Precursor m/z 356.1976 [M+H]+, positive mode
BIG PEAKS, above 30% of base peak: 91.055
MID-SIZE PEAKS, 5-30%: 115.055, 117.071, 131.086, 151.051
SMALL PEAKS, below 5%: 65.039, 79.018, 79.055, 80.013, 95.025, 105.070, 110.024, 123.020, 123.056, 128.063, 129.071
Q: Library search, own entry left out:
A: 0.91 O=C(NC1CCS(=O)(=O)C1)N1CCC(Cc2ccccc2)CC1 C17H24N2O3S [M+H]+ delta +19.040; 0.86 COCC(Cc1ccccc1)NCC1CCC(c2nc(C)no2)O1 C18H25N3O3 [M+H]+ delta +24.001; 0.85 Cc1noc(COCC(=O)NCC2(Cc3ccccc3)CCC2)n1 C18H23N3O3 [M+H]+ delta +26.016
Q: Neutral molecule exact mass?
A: 355.1896
Q: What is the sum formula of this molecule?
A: C20H25N3O3
Q: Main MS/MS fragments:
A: 117.071 C9H9+, 115.055 C9H7+, 91.055 C7H7+
Q: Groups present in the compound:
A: amide, methoxy, benzene ring, piperidine
Q: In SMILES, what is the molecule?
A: c1(=O)ccc(C(=O)N2CCC(Cc3ccccc3)CC2)nn1CCOC
Q: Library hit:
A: 6-(4-benzylpiperidine-1-carbonyl)-2-(2-methoxyethyl)-2,3-dihydropyridazin-3-one
Q: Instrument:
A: Bruker timsTOF Pro 2
Q: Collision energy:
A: 60 eV
Q: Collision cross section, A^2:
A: 194.7
